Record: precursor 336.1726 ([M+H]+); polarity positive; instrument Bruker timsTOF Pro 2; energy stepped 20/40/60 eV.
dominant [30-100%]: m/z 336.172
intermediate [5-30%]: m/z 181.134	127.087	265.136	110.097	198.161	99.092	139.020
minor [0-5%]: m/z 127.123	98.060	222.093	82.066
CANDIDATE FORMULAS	C12H26ClN7S (-1.7 ppm), C17H22FN3O3 (+2.4 ppm), C16H30ClNO2S (-9.7 ppm); 37 CHNOPSFCl formulas within 10 ppm
FORMULA	C17H22FN3O3
FRAGMENTS	265.136 C14H18FN2O2+, 198.161 C10H20N3O+, 139.020 C7H4FO2+, 127.087 C6H11N2O+, 110.097 C7H12N+, 99.092 C5H11N2+
GROUPS	amide; lactam; phenol; tertiary amine; benzene ring; piperidine; aryl fluoride
SMILES	CN1CCC(N2CCC(NC(=O)c3c(O)cccc3F)CC2)C1=O
